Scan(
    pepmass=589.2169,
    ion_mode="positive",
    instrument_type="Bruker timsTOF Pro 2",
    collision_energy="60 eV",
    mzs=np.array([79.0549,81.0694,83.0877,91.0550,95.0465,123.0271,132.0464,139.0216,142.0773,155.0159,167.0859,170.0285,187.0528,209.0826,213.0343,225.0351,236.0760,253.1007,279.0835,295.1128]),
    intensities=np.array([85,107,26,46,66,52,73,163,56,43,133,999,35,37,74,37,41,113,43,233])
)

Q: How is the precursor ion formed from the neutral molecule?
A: [2M+H]+
Q: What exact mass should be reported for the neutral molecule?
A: 294.1038
Q: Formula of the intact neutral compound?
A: C14H18N2O3S
Q: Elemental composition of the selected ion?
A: C28H37N4O6S2+
Q: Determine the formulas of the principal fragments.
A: 253.1007 C12H17N2O2S+; 170.0285 C7H8NO2S+; 139.0216 C7H7OS+
Q: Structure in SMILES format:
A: NS(=O)(=O)c1cccc(CNC(=O)CC2C=CCC2)c1
